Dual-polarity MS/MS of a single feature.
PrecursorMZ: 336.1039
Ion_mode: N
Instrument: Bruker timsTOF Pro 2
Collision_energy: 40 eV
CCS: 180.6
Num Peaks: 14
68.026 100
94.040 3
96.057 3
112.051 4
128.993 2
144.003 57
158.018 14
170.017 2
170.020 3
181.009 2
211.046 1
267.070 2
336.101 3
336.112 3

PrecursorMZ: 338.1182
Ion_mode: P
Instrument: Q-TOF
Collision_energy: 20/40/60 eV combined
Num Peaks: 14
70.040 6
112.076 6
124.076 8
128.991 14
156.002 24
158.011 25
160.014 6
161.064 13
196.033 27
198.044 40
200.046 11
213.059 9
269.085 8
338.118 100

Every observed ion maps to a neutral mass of 337.1112 from 336.1039 as [M-H]-; 337.1109 from 338.1182 as [M+H]+.
MolecularFormula: C15H17ClFN5O
What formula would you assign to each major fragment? from the [M-H]- precursor, 158.018 C7H6ClFN-, 144.003 C6H4ClFN-, 112.051 C4H6N3O-, 68.026 C2H2N3-
Structure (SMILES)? CC(C(=O)NC1CCN(c2ccc(Cl)c(F)c2)C1)n1cncn1
